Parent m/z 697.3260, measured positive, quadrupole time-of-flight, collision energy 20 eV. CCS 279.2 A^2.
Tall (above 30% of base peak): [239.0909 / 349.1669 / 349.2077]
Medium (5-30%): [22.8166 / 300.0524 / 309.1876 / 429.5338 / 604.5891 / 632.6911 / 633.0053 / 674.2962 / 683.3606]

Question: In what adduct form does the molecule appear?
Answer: [2M+H]+
Question: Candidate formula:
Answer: C19H25ClN2O2
Question: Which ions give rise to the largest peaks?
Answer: 349.1669 C19H26ClN2O2+
Question: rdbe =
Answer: 8
